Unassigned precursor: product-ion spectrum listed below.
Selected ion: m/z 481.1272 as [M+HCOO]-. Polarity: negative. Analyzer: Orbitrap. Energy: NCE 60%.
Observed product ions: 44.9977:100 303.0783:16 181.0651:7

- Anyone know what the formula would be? C22H25ClO7
- What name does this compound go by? Ertugliflozin
- Structure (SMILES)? CCOc1ccc(Cc2cc(C34OCC(CO)(O3)C(O)C(O)C4O)ccc2Cl)cc1
